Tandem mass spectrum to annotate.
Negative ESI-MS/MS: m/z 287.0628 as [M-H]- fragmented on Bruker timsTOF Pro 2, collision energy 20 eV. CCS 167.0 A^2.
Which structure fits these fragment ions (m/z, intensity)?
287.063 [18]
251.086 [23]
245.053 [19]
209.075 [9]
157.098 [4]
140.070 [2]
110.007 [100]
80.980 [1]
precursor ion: C12H16ClN2O2S-
formula: C12H17ClN2O2S
rdbe: 5
smiles: CC(=O)NC(C(=O)NCc1ccc(Cl)s1)C(C)C
